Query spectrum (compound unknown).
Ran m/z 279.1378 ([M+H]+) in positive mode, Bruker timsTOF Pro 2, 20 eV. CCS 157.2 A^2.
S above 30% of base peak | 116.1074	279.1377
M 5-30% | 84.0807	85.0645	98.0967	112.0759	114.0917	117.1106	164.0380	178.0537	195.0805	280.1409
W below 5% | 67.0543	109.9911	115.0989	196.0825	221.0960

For [M+H]+ the neutral molecule weighs 279.1378 - 1.0073 = 278.1305.
10 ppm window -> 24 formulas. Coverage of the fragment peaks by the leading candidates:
C9H16F2N6O2 +0.9 ppm, 91%
C11H20ClFN4O -1.6 ppm, 83%
C11H22N2O4S +1.8 ppm, 92%
C12H15FN6O +5.0 ppm, 91%
The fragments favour C11H22N2O4S (+1.8 ppm; RDBE 2).
Consistent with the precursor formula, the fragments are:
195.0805 C6H15N2O3S+, loss of C5H8O
178.0537 C6H12NO3S+, loss of C5H11NO
164.0380 C5H10NO3S+, loss of C6H13NO
116.1074 C6H14NO+, loss of C5H9NO3S
114.0917 C6H12NO+, loss of C5H11NO3S
98.0967 C6H12N+, loss of C5H11NO4S
84.0807 C5H10N+, loss of C6H13NO4S
For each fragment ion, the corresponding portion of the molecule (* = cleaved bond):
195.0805 *NS(=O)(=O)N1CC(C)OC(C)C1
178.0537 *S(=O)(=O)N1CC(C)OC(C)C1
164.0380 *S(=O)(=O)NCC1CCCO1
116.1074 *N1CC(C)OC(C)C1
Thus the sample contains 2,6-dimethyl-N-[(oxolan-2-yl)methyl]morpholine-4-sulfonamide (C11H22N2O4S), drawn as CC1CN(S(=O)(=O)NCC2CCCO2)CC(C)O1.
